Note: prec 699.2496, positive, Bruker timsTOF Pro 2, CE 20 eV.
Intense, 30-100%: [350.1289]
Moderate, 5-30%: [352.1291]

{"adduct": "[2M+H]+", "formula": "C15H19N5O3S", "rdbe": "9"}
